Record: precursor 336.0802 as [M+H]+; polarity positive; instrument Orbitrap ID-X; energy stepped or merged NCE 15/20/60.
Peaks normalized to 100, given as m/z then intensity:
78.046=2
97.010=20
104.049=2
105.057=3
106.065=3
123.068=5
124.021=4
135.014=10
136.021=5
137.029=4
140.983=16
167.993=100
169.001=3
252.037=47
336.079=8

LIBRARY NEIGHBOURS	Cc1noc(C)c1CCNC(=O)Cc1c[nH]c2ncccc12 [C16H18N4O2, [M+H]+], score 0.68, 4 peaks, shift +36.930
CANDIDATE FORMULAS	C11H13N9S2 (-1.8 ppm), C15H17ClF3NS (+2.1 ppm), C15H11F6NO (-4.7 ppm); 45 CHNOPSFCl formulas within 5 ppm
FORMULA	C11H13N9S2
GROUPS	thioether, pyridine
SMILES	Cn1nnnc1SCc1cccc(CSc2nnnn2C)n1
NAME	2,6-bis{[(1-methyl-1H-tetraazol-5-yl)sulfanyl]methyl}pyridine
